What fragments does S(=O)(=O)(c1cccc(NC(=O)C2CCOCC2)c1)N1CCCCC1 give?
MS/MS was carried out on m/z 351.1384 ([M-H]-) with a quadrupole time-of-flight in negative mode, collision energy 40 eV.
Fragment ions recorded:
mz,intensity,formula
91.0428,3,C6H5N-
111.0453,2,C6H7O2-
148.0439,5,C5H10NO2S-
155.0044,9,C6H5NO2S-
203.0952,100,C12H13NO2-
239.0862,32,C11H15N2O2S-
351.1389,43,C17H23N2O4S-
